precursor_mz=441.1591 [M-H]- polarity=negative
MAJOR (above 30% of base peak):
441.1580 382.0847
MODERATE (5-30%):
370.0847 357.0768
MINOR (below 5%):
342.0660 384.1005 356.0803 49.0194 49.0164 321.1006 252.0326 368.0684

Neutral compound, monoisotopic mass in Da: 442.1673. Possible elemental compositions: C19H24F2N4O6 (0.0 ppm), C15H28F6N4S2 (+0.9 ppm), C10H26F4N10OS2 (-1.1 ppm), C25H23ClN6 (-2.0 ppm), C20H20F2N8O2 (-3.1 ppm); 108 CHNOPSFCl formulas within 5 ppm. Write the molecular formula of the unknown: C25H23ClN6. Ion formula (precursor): C25H22ClN6-. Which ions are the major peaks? 384.1005 C22H15ClN5-, 382.0847 C22H13ClN5-, 370.0847 C21H13ClN5-, 357.0768 C20H12ClN5-. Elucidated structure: CN1CCN(c2ccc3nc(-c4ccc5nc(-c6ccc(Cl)cc6)[nH]c5c4)[nH]c3c2)CC1. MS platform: Orbitrap ID-X. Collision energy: NCE 20/60 merged.
